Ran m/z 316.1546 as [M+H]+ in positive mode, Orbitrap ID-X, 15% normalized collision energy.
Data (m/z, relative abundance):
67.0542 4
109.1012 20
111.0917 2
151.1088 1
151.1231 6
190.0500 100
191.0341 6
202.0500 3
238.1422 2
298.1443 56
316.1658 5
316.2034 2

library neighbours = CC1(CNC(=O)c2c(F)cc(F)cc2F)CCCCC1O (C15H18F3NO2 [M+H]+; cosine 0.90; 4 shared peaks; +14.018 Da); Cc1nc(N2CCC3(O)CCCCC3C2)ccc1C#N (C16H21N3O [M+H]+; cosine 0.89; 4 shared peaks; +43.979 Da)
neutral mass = 315.1471
candidate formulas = C18H21NO4 (+0.8 ppm), C15H22FNO5 (-2.8 ppm), C13H21F4NO3 (+5.0 ppm); 17 CHNOPSFCl formulas within 5 ppm
formula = C18H21NO4
smiles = O=C(NCC1(O)CCCCCC1)c1cc2ccccc2oc1=O
